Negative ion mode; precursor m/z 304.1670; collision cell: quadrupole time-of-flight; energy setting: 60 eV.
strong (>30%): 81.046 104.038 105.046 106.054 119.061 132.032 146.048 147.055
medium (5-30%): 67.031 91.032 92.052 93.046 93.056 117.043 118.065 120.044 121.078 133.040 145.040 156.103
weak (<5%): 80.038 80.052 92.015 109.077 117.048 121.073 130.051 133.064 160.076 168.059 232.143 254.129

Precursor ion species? [M-H]-. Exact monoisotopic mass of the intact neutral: 305.1739. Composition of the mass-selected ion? C16H22N3O3-. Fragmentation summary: 147.055 C8H7N2O-, 132.032 C7H4N2O-, 119.061 C7H7N2-, 105.046 C6H5N2-, 81.046 C4H5N2-. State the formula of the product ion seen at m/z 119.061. C7H7N2-. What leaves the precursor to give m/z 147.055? C8H15NO2. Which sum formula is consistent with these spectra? C16H23N3O3. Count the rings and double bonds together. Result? 7. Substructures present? carboxylic acid; amide; piperidine; imidazole. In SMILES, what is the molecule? Cn1cncc1C1CC1C(=O)N1CCCC(CCC(=O)O)C1.
